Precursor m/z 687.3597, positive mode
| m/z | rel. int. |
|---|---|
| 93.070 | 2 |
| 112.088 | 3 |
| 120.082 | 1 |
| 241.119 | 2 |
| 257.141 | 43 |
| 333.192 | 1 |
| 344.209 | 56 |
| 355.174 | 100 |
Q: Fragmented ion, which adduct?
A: [2M+Na]+
Q: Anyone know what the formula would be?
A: C17H24N4O3
Q: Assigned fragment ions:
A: 355.174 C17H24N4NaO3+; 257.141 C14H17N4O+
Q: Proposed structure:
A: CN(C)CCN(CCOC)C(=O)c1coc(-c2ccnc(C)c2)n1
Q: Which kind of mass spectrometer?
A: Bruker timsTOF Pro 2
Q: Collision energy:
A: 20/40/60 eV combined
Q: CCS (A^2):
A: 255.7
